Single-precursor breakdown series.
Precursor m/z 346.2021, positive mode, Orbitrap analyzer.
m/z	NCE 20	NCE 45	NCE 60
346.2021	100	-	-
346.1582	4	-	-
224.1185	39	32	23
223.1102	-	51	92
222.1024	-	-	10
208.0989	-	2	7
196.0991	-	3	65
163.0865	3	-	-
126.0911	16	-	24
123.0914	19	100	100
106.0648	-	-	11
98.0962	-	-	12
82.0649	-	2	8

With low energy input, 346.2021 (C21H24N5+) is the prominent product ion; with high energy input, 123.0914 (C7H11N2+) is.
{"adduct": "[M+H]+", "formula": "C21H23N5", "smiles": "Cc1cccn2cc(-c3ccc(NC(C)c4cc(C)n(C)n4)cc3)nc12"}
